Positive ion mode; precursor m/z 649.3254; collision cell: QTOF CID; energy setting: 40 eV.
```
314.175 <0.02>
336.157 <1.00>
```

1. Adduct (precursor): [2M+Na]+
2. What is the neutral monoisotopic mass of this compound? 313.1678
3. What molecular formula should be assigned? C19H23NO3
